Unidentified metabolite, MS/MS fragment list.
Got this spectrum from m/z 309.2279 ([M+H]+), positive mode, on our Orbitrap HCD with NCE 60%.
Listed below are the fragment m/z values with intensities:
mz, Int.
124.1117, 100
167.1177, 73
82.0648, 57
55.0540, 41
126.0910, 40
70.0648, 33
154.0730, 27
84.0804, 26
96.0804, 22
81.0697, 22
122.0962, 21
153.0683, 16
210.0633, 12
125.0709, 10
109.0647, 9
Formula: C16H28N4O2
Smiles: NC(=O)CC1CCN(C(=O)NC2CCN(C3CC3)CC2)CC1
